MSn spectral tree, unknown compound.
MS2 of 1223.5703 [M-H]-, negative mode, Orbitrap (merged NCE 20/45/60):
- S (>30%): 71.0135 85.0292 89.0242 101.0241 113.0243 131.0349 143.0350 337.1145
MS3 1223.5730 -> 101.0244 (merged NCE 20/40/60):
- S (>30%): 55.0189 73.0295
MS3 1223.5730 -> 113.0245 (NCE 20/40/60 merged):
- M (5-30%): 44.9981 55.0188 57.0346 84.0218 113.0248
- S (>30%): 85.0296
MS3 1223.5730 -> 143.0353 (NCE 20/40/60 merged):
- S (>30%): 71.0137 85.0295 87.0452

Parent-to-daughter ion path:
C57H91O28- -(C53H86O25)-> C4H5O3-
C57H91O28- -(C52H86O25)-> C5H5O3-
C57H91O28- -(C51H84O24)-> C6H7O4-
MolecularFormula: C57H92O28
Please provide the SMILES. CC12CC(O)C(OC3OC(CO)C(O)C(O)C3O)C(CO)(CO)C1CCC1(C)C2CC=C2C3CC(C)(C)CCC3(C(=O)OC3OCC(O)C(O)C3OC3OC(C)C(OC4OCC(O)C(OC5OCC(O)(CO)C5O)C4O)C(O)C3O)C(O)CC21C
Name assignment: Platycodin D
